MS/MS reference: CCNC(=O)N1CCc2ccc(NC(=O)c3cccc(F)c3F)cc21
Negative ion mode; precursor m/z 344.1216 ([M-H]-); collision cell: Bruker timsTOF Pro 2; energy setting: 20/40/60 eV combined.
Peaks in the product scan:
159.057|999 [C9H7N2O-]
113.021|399 [C6H3F2-]
344.122|382 [C18H16F2N3O2-]
93.016|230
157.041|184 [C9H5N2O-]
273.085|101 [C15H11F2N2O-]
CCS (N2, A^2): 183.4
